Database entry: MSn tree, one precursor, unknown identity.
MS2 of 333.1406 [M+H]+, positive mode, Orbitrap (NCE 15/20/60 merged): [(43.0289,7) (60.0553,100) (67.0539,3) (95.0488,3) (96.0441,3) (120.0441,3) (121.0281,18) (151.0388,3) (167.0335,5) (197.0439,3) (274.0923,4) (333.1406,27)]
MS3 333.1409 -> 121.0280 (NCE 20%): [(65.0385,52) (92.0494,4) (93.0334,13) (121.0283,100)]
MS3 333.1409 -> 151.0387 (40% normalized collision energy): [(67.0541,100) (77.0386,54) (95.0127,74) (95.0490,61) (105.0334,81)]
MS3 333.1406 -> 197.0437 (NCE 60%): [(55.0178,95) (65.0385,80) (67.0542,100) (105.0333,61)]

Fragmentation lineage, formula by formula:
C12H21N4O7+ -(C3H12N4O2)-> C9H9O5+
1. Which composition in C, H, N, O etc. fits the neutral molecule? C12H20N4O7
2. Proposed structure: CC(=O)NC1C(N=C(N)N)C=C(C(=O)O)OC1C(O)C(O)CO
3. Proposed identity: Zanamivir
